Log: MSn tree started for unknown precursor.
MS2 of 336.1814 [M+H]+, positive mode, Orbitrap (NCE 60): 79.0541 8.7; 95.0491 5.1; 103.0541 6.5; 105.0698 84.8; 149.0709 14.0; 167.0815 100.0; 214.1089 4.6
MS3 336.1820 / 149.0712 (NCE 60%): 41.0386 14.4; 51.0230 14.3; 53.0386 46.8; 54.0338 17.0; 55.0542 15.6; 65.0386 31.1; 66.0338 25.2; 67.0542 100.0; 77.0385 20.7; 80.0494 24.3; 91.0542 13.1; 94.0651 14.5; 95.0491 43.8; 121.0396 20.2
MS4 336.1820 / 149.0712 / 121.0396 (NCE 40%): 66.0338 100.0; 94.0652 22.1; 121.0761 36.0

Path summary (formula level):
C19H22N5O+, minus C11H13N3 gives C8H9N2O+, minus C2H4 gives C6H5N2O+
{"formula": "C19H21N5O", "smiles": "CC(c1ccccc1)n1ccc(NC(=O)c2n[nH]c3c2CCCC3)n1"}
